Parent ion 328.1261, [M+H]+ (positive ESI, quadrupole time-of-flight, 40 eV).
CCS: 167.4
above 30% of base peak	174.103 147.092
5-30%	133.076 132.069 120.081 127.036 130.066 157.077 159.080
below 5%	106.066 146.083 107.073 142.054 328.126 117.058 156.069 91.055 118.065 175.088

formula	C18H15F2N3O
smiles	Cc1ccccc1-n1nccc1NC(=O)Cc1ccc(F)cc1F
